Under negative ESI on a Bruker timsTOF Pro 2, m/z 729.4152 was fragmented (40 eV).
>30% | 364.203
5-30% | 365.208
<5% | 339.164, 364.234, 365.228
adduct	[2M-H]-
formula	C22H27N3O2
fragments	364.203 C22H26N3O2-
